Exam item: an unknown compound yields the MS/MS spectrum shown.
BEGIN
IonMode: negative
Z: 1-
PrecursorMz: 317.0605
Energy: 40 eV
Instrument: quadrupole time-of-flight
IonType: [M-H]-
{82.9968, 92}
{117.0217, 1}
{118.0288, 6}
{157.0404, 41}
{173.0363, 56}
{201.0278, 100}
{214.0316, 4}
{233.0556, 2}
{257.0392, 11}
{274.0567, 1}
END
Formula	C15H14N2O4S
Groups	ester; amide; methoxy; benzene ring; thiophene
Smiles	c1cc(NC(=O)c2ccsc2)ccc1C(=O)NCC(=O)OC
Name	methyl 2-{[4-(thiophene-3-amido)phenyl]formamido}acetate
